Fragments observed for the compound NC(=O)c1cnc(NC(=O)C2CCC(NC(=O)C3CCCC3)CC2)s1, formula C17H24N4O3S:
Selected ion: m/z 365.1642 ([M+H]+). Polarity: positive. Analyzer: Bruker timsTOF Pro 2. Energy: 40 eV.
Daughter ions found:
HIGH (above 30% of base peak)	126.0917 [C7H12NO+]
MID (5-30%)	69.0698 [C5H9+] / 144.0231 [C4H6N3OS+]
LOW (below 5%)	101.0173 [C3H5N2S+] / 170.0021 [C5H4N3O2S+] / 251.0957 [C11H15N4OS+]
